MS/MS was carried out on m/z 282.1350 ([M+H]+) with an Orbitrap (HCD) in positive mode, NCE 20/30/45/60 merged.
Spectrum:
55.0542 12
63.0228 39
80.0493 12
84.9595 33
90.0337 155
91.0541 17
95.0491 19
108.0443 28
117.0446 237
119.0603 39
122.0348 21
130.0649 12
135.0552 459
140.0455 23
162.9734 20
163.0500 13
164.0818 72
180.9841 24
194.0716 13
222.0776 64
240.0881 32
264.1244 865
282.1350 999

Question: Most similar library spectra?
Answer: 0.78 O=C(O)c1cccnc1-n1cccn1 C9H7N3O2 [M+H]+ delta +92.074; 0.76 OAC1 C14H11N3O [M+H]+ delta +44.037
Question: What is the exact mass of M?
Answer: 281.1277
Question: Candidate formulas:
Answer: C15H15N5O (+0.2 ppm), C7H16F5N5O (+0.8 ppm), C11H20FNO6 (+0.9 ppm), C10H15F4N5 (+4.9 ppm); 9 CHNOPSFCl formulas within 5 ppm
Question: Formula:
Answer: C15H15N5O
Question: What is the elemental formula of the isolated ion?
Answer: C15H16N5O+
Question: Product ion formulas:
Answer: 264.1244 C15H14N5+, 135.0552 C7H7N2O+, 117.0446 C7H5N2+
Question: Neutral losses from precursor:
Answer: H2O (water) to 264.1244
Question: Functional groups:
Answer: amide, nitrile, pyridine, pyrazole
Question: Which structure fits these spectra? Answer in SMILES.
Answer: Cc1nc(C(=O)Nc2cc3n(n2)CCCC3)ccc1C#N
